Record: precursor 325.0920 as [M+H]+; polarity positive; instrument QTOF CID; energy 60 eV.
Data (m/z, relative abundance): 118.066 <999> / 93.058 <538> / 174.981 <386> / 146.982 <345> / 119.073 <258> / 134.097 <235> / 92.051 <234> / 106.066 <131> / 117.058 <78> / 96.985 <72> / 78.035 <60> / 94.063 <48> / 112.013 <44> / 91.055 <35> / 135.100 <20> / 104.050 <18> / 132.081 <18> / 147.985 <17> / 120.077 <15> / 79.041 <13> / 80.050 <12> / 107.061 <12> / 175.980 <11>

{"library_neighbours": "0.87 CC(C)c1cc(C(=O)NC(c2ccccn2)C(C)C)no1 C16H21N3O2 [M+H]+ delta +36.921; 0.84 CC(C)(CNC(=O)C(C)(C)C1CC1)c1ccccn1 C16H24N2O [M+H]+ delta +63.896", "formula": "C16H15ClF2N2O", "fragments": "146.982 C6H2ClF2+, 117.058 C8H7N+, 112.013 C6H2F2+", "smiles": "CC(C)C(NC(=O)c1cc(F)c(F)cc1Cl)c1ccccn1", "name": "2-chloro-4,5-difluoro-N-[2-methyl-1-(pyridin-2-yl)propyl]benzamide"}
